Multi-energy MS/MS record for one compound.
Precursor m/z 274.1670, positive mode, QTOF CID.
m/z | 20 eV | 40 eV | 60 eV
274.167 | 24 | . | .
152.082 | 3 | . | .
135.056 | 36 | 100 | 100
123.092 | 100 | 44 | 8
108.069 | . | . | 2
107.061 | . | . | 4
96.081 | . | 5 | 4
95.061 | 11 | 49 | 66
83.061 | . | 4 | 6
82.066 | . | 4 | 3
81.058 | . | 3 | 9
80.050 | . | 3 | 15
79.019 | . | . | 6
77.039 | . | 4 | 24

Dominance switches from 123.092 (C7H11N2+) to 135.056 (C7H7N2O+) across the collision energy range.
ADDUCT	[M+H]+
FRAGMENTS	135.056 C7H7N2O+; 123.092 C7H11N2+; 95.061 C5H7N2+; 80.050 C5H6N+
FORMULA	C14H19N5O
SMILES	c1(CC(C)NC(=O)c2cc3n(n2)CCC3)cnn(C)c1
NAME	N-[1-(1-methyl-1H-pyrazol-4-yl)propan-2-yl]-4H,5H,6H-pyrrolo[1,2-b]pyrazole-2-carboxamide
